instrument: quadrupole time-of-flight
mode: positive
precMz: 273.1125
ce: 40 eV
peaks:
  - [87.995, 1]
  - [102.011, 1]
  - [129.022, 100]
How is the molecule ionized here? [M+H]+. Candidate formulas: C9H13F5N4 (-3.0 ppm), C11H17ClN4O2 (+4.5 ppm), C9H13FN6O3 (+7.0 ppm); 28 CHNOPSFCl formulas within 10 ppm. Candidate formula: C11H17ClN4O2. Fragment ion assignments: 129.022 C5H6ClN2+. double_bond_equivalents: 5. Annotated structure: COC1CC(C(N)=O)N(Cc2c(Cl)cnn2C)C1.
